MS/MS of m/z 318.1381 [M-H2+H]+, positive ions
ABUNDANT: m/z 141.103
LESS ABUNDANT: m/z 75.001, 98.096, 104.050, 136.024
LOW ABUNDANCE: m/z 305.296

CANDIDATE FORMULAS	C9H20F3N5O4 (-0.8 ppm), C17H22ClN3O (+4.2 ppm), C12H19F6N3 (-5.8 ppm), C20H18FN3 (-6.3 ppm); 32 CHNOPSFCl formulas within 10 ppm
FORMULA	C17H22ClN3O
FRAGMENTS	141.103 C7H13N2O+; 98.096 C6H12N+
SMILES	Cc1[nH]c2ccc(Cl)cc2c1C(=O)NCC1(C)CCCNC1
NAME	5-chloro-2-methyl-N-[(3-methylpiperidin-3-yl)methyl]-1H-indole-3-carboxamide
INSTRUMENT	Bruker timsTOF Pro 2
COLLISION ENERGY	40 eV
CCS	177.4
